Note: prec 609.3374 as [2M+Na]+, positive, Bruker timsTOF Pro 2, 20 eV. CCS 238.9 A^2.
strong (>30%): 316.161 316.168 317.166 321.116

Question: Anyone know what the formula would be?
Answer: C15H23N3O3
